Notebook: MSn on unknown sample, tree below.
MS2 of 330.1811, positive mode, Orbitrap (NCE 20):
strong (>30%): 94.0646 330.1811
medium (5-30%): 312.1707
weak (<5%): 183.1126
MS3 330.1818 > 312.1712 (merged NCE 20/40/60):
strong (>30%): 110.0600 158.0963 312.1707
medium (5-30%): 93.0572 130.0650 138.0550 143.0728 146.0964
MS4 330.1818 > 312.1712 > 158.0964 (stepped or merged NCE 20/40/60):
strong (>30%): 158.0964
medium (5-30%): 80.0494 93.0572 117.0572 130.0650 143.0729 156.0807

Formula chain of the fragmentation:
C18H24N3O3+ -(H2O)-> C18H22N3O2+ -(C7H10N2O2)-> C11H12N+
ADDUCT	[M+H]+
FORMULA	C18H23N3O3
SMILES	Cc1noc(C)c1CC(=O)N1CCC(O)(Cc2ccncc2)CC1
